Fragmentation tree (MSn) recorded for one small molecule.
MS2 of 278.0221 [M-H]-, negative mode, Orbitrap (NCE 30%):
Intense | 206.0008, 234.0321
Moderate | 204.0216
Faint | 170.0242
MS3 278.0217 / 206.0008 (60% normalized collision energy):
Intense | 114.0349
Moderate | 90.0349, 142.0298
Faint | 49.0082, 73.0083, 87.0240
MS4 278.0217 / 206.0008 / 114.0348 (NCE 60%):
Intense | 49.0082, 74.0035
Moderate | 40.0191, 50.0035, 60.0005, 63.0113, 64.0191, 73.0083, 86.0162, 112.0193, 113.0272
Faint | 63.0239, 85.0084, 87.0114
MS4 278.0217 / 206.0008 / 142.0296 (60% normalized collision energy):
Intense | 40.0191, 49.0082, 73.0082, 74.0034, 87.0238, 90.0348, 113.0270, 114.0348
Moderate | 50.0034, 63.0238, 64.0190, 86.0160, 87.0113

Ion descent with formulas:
C13H9ClNO4-, minus C3H4O2 gives C10H5ClNO2-
Formula	C13H10ClNO4
Name	4-(8-chloro-2,3-dihydro-1,4-benzodioxin-6-yl)-1H-pyrrole-3-carboxylic acid
Smiles	O=C(O)c1c[nH]cc1-c1cc(Cl)c2c(c1)OCCO2
